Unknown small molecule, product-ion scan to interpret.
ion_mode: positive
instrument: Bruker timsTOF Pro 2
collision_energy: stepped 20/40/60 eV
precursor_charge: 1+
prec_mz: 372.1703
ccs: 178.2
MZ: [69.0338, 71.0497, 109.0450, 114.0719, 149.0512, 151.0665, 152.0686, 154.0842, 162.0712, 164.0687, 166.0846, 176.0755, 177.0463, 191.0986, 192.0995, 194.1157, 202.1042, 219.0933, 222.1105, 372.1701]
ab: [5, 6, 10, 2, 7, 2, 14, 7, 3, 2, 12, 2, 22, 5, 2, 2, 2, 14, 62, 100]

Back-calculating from [M+H]+, 372.1703 - 1.0073 yields a neutral mass of 371.1630 Da.
With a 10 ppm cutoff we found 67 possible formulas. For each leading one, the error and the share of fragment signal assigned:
C13H19F2N9O2 +0.1 ppm, 100%
C14H23FN7O2P -1.3 ppm, 100%
C18H21F4N3O +2.6 ppm, 100%
C16H18FN9O +3.2 ppm, 100%
Fragment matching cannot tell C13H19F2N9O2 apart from C18H21F4N3O; the correct formula is C18H21F4N3O (+2.6 ppm, RDBE 8).
Reading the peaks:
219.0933 C12H12FN2O+, loss of C6H10F3N
177.0463 C9H6FN2O+, loss of C9H16F3N
166.0846 C7H11F3N+, loss of C11H11FN2O
152.0686 C6H9F3N+, loss of C12H13FN2O
109.0450 C7H6F+, loss of C11H16F3N3O; fluorobenzyl
The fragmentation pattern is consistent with Cc1ccc(-c2noc(CCCN3CCC(C(F)(F)F)CC3)n2)cc1F, formula C18H21F4N3O.
